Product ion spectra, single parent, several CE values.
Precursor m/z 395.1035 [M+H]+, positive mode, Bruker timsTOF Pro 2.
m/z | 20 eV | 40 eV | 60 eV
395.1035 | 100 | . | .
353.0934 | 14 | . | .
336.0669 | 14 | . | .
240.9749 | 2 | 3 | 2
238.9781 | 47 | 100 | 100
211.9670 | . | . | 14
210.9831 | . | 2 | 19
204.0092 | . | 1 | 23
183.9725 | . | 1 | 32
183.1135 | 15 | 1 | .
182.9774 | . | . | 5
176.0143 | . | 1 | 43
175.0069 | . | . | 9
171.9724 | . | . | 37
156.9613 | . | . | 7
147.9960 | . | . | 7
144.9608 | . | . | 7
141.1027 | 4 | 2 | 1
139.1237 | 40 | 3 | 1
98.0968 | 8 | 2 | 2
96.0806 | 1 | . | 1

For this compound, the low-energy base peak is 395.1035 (C18H21Cl2N4O2+) and the high-energy base peak is 238.9781 (C10H5Cl2N2O+).
Major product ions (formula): 353.0934 C16H19Cl2N4O+; 336.0669 C16H16Cl2N3O+; 238.9781 C10H5Cl2N2O+; 210.9831 C9H5Cl2N2+; 183.1135 C9H15N2O2+; 139.1237 C8H15N2+. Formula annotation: C18H20Cl2N4O2. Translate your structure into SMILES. CC(=O)NCC1CCCN(C(=O)c2cnn(-c3ccc(Cl)cc3Cl)c2)C1.
